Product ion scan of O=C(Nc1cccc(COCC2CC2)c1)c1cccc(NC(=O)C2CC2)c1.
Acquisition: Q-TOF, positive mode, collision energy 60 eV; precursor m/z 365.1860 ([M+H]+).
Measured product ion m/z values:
{[69.0334,46] C4H5O+;[77.0385,19] C6H5+;[92.0496,24] C6H6N+;[104.0498,22] C7H6N+;[117.0579,19] C8H7N+;[120.0446,39] C7H6NO+;[132.0447,100] C8H6NO+;[160.0740,34] C10H10NO+;[165.0689,17];[180.0810,66] C13H10N+;[188.0707,31] C11H10NO2+;[190.0656,21] C14H8N+;[192.0690,48] C13H8N2+;[206.0842,23] C14H10N2+;[207.0920,75] C14H11N2+;[208.0834,37];[210.0791,63] C13H10N2O+;[224.0941,46] C14H12N2O+;[225.1015,40] C14H13N2O+}
Ion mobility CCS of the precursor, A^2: 196.7
